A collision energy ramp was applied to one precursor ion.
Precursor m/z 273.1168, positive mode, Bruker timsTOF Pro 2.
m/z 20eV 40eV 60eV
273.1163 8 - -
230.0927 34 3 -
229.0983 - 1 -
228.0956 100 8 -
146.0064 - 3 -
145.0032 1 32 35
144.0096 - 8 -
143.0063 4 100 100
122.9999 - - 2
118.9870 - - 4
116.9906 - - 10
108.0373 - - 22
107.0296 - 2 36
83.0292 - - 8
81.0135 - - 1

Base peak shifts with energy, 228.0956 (C12H16ClFN+) first, then 143.0063 (C7H5ClF+) at the top of the ramp.
Q: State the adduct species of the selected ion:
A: [M+H]+
Q: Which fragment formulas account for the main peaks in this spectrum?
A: 228.0956 C12H16ClFN+; 143.0063 C7H5ClF+; 108.0373 C7H5F+; 107.0296 C7H4F+
Q: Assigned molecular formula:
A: C13H18ClFN2O
Q: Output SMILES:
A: CC(C)(C)C(NCc1cc(F)ccc1Cl)C(N)=O
